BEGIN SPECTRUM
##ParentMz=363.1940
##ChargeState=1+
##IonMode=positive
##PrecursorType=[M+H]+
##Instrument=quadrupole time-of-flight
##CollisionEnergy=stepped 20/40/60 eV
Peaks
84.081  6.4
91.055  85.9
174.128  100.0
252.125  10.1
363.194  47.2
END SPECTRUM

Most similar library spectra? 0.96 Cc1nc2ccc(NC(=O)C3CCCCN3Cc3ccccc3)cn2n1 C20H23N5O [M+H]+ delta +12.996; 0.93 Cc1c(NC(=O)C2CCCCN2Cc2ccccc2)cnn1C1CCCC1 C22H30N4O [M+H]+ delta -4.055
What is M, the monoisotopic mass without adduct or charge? 362.1855
Which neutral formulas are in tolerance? C19H35ClS2 (-0.4 ppm), C9H25ClF2N10O (-0.6 ppm), C20H22N6O (+3.4 ppm), C20H30N2S2 (+4.6 ppm), C17H26N6OS (-6.0 ppm); 54 CHNOPSFCl formulas within 10 ppm
What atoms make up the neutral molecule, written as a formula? C20H22N6O
Major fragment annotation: 174.128 C12H16N+; 91.055 C7H7+; 84.081 C5H10N+
Molecular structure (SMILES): O=C(Nc1cnn(-c2ncccn2)c1)C1CCCCN1Cc1ccccc1
